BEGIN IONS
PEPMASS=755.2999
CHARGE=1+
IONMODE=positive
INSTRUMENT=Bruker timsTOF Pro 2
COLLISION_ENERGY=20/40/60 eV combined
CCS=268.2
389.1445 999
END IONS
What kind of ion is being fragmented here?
[2M+Na]+
Formula:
C19H21F3N2O2
